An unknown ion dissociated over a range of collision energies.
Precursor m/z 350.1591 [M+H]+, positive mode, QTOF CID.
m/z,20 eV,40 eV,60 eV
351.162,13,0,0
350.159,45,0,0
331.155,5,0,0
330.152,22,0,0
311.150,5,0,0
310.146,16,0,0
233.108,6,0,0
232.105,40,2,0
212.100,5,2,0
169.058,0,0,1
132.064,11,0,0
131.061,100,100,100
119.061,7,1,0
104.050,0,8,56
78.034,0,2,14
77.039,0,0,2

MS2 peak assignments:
330.152 C17H18F2N5+; 310.146 C17H17FN5+; 232.105 C10H13F3N3+; 131.061 C8H7N2+; 104.050 C7H6N+; 78.034 C5H4N+
Proposed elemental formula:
C17H18F3N5
Output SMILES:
FC(F)(F)c1cn2c(n1)CCC(CNCc1cnn3ccccc13)C2
